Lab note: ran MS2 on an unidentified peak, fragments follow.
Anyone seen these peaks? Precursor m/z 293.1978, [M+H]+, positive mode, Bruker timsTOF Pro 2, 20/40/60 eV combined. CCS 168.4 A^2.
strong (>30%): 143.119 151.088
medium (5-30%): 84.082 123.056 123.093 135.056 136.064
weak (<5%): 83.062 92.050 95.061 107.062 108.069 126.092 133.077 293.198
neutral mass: 292.1899
precursor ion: C15H25N4O2+
fragments: 151.088 C8H11N2O+; 143.119 C7H15N2O+; 136.064 C7H8N2O+; 123.056 C6H7N2O+; 84.082 C5H10N+
diagnostic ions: 84.082 = tetrahydropyridinium (piperidine type)
formula: C15H24N4O2
rdbe: 6
groups: amide; piperidine; pyrazole
smiles: CC(=O)NC1CCCN(C(=O)c2c(C)n[nH]c2C(C)C)C1
name: N-{1-[3-methyl-5-(propan-2-yl)-1H-pyrazole-4-carbonyl]piperidin-3-yl}acetamide
